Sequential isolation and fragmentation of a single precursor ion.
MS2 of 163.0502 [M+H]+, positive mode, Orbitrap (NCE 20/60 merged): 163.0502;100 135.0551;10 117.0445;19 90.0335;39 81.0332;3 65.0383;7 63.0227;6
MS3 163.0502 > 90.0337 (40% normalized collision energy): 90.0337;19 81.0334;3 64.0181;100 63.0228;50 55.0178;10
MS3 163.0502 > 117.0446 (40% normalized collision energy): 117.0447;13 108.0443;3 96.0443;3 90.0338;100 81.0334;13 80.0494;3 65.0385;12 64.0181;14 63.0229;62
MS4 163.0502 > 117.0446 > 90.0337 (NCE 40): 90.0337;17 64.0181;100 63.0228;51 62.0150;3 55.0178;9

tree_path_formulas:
C8H7N2O2+ -(CH2O2)-> C7H5N2+ -(CHN)-> C6H4N+
Proposed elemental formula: C8H6N2O2. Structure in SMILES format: OC(=O)c1cn2ccccc2n1.
